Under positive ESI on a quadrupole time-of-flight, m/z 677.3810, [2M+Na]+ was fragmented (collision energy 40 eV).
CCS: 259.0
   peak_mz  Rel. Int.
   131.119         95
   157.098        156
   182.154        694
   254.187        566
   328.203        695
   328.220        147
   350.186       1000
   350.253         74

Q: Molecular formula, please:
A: C19H25N3O2
Q: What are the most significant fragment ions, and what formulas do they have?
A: 182.154 C11H20NO+
Q: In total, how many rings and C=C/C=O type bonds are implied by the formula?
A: 9
Q: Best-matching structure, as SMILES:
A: OC1CCCCC1C1CCCN1Cc1nnc(-c2ccccc2)o1
